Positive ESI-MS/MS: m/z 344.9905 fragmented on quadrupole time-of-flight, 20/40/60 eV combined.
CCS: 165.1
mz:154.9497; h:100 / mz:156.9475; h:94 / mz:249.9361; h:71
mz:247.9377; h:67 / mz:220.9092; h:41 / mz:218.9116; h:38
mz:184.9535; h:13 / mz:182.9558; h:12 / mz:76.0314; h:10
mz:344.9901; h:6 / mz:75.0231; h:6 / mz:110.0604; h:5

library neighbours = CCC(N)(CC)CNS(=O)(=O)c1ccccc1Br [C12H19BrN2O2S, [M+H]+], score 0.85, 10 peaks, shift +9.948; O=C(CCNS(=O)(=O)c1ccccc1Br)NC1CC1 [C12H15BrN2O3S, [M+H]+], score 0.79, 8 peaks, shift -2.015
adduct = [M+H]+
formula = C12H13BrN2O3S
precursor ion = C12H14BrN2O3S+
fragments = 247.9377 C7H7BrNO2S+; 218.9116 C6H4BrO2S+; 154.9497 C6H4Br+; 110.0604 C6H8NO+; 76.0314 C6H4+; 75.0231 C6H3+
smiles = C#CCNC(=O)CCNS(=O)(=O)c1ccccc1Br
